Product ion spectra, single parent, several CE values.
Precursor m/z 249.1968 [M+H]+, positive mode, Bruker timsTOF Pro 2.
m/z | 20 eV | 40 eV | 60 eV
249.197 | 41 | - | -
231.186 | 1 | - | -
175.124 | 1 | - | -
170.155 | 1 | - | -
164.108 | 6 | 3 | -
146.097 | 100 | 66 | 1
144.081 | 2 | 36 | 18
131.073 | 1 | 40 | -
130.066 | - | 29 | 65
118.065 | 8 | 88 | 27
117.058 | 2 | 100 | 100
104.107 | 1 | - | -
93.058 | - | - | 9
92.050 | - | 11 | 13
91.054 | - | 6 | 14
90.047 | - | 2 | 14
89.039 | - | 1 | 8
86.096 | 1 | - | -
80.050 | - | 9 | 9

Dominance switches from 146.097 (C10H12N+) to 117.058 (C8H7N+) across the collision energy range.
1. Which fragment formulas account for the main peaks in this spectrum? 146.097 C10H12N+; 144.081 C10H10N+; 131.073 C9H9N+; 130.066 C9H8N+; 118.065 C8H8N+; 117.058 C8H7N+; 92.050 C6H6N+; 90.047 C7H6+
2. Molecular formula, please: C15H24N2O
3. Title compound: 1-{[cyclobutyl(pyridin-2-yl)methyl]amino}-3-methylbutan-2-ol
4. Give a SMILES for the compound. CC(C)C(O)CNC(c1ccccn1)C1CCC1
